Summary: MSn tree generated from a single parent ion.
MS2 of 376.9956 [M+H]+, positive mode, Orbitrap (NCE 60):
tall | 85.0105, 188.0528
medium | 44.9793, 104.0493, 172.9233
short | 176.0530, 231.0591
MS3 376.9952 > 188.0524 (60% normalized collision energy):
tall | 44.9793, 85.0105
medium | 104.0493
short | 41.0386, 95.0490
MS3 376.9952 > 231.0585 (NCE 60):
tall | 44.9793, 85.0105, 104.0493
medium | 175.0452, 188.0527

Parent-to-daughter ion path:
C16H14BrN2O2S+ -(C5H4BrNO2)-> C11H10NS+
C16H14BrN2O2S+ -(C4H3BrO)-> C12H11N2OS+
Molecular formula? C16H13BrN2O2S
Enter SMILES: O=C(NCCc1csc(-c2ccccc2)n1)c1ccc(Br)o1
